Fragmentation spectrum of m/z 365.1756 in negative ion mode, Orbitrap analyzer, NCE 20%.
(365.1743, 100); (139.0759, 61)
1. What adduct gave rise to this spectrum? [M-H]-
2. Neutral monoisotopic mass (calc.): 366.1831
3. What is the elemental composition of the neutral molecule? C23H26O4
4. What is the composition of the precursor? C23H25O4-
5. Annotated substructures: ketone, benzene ring
6. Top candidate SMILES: CC1(C)CC(=O)C(C2C3=C(CC(C)(C)CC3=O)Oc3ccccc32)C(=O)C1
